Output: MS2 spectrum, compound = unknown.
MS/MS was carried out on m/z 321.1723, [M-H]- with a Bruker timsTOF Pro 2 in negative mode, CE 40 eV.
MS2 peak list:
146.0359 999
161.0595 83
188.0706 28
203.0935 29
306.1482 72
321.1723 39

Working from [M-H]-: M = 321.1723 + 1.0073 = 322.1796 Da.
25 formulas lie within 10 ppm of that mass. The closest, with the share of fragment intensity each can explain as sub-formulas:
C19H22N4O +0.7 ppm, 100%
C16H23FN4O2 -2.9 ppm, 94%
C16H26N4OS -9.8 ppm, 94%
Formula C19H22N4O matches the most product ion signal (+0.7 ppm, 11 rings plus double bonds).
Can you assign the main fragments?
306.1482 C18H18N4O-, loss of a methyl radical (CH3)
161.0595 C8H7N3O-, loss of C11H14N
146.0359 C7H4N3O-, loss of C12H17N
Substructures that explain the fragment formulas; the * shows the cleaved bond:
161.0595 *Cc1nc2ccc(OC)nc2[nH]1
146.0359 *c1nc2ccc(OC)nc2[nH]1
Best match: c1(CN2CCC(c3cccc(C)c3)C2)nc2ccc(OC)nc2[nH]1 [C19H22N4O]
